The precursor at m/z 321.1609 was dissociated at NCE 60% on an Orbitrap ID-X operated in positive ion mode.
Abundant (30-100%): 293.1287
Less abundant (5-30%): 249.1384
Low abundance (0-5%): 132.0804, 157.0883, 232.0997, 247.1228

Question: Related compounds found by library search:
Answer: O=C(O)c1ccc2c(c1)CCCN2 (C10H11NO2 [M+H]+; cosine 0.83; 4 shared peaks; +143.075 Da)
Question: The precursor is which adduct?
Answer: [M+H]+
Question: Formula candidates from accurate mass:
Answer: C9H23ClF2N6O2 (-0.9 ppm), C10H21FN8OS (-2.1 ppm), C20H20N2O2 (+3.6 ppm); 19 CHNOPSFCl formulas within 5 ppm
Question: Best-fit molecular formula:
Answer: C20H20N2O2
Question: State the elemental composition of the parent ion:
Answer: C20H21N2O2+
Question: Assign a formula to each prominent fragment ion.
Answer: 293.1287 C18H17N2O2+; 249.1384 C17H17N2+; 247.1228 C17H15N2+
Question: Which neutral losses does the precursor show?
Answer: C2H4 (ethylene) to 293.1287
Question: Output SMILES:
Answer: CCOC(=O)c1cccc(Nc2cc(C)nc3ccc(C)cc23)c1
